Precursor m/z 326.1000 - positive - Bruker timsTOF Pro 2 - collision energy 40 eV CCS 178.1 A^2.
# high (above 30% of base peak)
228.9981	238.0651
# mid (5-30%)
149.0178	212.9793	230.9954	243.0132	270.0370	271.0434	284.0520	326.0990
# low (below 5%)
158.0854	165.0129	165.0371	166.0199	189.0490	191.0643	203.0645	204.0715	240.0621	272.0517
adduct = [M+H]+
formula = C14H19N3O2S2
fragments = 284.0520 C11H14N3O2S2+; 271.0434 C10H13N3O2S2+; 270.0370 C10H12N3O2S2+; 243.0132 C8H9N3O2S2+; 238.0651 C10H12N3O2S+; 228.9981 C7H7N3O2S2+; 212.9793 C7H5N2O2S2+; 204.0715 C11H12N2S+
neutral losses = C3H6 (propene) to 284.0520
smiles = C(Sc1nc2cc(S(N)(=O)=O)ccc2n1CCC)C(=C)C
